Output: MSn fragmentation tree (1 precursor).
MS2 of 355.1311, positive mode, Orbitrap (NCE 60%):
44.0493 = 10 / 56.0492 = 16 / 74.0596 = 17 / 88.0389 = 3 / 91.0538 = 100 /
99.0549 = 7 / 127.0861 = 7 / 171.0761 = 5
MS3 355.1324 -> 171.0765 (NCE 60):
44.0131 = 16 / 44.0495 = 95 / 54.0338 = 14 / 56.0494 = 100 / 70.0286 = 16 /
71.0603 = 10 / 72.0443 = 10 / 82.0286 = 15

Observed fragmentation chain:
C16H23N2O5S+ -(C9H12O2S)-> C7H11N2O3+
adduct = [M+H]+
formula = C16H22N2O5S
smiles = CSCCC(NC(=O)OCc1ccccc1)C(=O)NC(C)C(=O)O
